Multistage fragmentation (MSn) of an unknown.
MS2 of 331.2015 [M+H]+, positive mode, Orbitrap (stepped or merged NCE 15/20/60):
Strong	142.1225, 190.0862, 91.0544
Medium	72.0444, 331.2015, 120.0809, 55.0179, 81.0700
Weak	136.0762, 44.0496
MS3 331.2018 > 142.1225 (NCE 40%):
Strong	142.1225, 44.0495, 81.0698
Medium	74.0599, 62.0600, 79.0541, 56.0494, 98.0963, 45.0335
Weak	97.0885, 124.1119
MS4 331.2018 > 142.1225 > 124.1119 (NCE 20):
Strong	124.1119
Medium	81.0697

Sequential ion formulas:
C19H27N2O3+ -(C11H11NO2)-> C8H16NO+ -(H2O)-> C8H14N+
Formula	C19H26N2O3
Smiles	O=C(Cc1ccccc1)NCCC(=O)N1CCOC2CCCCC21
